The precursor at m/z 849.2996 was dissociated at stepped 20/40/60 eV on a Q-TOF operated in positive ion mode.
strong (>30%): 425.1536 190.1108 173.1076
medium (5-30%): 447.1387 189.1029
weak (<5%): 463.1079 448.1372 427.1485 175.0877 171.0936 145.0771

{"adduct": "[2M+H]+", "formula": "C23H24N2O4S", "groups": "amide, aniline nitrogen, sulfonamide, benzene ring", "smiles": "CCOc1ccc(S(=O)(=O)N2CCCc3cccc(NC(C)=O)c32)c2ccccc12"}
